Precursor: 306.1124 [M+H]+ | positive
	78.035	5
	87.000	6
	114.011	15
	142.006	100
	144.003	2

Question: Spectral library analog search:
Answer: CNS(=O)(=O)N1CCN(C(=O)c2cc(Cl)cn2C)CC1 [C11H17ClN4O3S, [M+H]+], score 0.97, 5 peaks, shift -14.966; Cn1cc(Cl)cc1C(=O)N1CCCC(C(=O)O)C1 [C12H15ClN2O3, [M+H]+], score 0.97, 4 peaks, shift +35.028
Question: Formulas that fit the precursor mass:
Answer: C14H16ClN5O (+2.6 ppm), C9H21FNO7P (+3.8 ppm), C12H12FN7O2 (+4.8 ppm); 47 CHNOPSFCl formulas within 10 ppm
Question: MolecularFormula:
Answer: C14H16ClN5O
Question: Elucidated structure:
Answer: Cn1cc(Cl)cc1C(=O)N1CCN(c2ncccn2)CC1
Question: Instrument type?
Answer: Bruker timsTOF Pro 2
Question: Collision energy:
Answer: 40 eV
